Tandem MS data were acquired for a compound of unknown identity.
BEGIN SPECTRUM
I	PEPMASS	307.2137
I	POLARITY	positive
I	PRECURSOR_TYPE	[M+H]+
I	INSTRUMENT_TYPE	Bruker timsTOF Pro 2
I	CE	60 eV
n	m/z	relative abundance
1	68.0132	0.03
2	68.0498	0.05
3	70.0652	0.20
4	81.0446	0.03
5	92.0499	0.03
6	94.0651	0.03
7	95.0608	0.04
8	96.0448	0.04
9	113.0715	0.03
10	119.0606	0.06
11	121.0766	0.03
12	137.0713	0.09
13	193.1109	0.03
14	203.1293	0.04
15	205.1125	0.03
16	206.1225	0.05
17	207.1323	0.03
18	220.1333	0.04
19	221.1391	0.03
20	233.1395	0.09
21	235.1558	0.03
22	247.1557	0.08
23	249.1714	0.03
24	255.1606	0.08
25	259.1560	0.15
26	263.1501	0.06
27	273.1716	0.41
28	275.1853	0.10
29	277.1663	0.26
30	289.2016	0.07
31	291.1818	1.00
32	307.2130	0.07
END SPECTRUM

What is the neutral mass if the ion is [M+H]+? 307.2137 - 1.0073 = 306.2064 Da.
The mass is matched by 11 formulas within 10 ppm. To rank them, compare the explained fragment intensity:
C16H26N4O2 +2.8 ppm, 77%
C9H23FN10O +7.8 ppm, 73%
C16H34OS2 +4.3 ppm, 70%
C14H31N2O3P -2.6 ppm, 67%
C11H27ClN8 +5.6 ppm, 61%
The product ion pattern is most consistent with C16H26N4O2 (mass error +2.8 ppm, RDBE 6).
Identify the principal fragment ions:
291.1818 C15H23N4O2+, loss of CH4
277.1663 C14H21N4O2+, loss of C2H6
273.1716 C15H21N4O+, loss of CH6O
259.1560 C14H19N4O+, loss of C2H8O
70.0652 C4H8N+, loss of C12H19N3O2; pyrrolinium (proline/pyrrolidine immonium)
Identified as CC(C)(C)c1nc(N2CCC(O)C2)cc(N2CCC(O)C2)n1 (molecular formula C16H26N4O2).
